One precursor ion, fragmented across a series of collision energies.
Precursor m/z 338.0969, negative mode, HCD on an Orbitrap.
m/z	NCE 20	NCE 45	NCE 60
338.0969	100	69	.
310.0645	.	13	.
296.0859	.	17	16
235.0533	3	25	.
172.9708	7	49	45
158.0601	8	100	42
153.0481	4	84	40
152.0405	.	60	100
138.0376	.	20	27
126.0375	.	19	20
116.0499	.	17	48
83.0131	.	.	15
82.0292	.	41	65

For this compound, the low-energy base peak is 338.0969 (C18H16N3O2S-) and the high-energy base peak is 152.0405 (C7H8N2S-).
Ion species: [M-H]-
Assigned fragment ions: 310.0645 C16H12N3O2S-, 296.0859 C16H14N3OS-, 158.0601 C10H8NO-, 153.0481 C7H9N2S-, 152.0405 C7H8N2S-, 138.0376 C7H8NS-, 126.0375 C6H8NS-, 116.0499 C8H6N-
Assigned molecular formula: C18H17N3O2S
Best-matching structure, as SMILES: Cc1onc(-c2ccccc2)c1C(=O)Nc1nc2c(s1)CCCC2
What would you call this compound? 5-methyl-3-phenyl-N-(4,5,6,7-tetrahydro-1,3-benzothiazol-2-yl)-1,2-oxazole-4-carboxamide
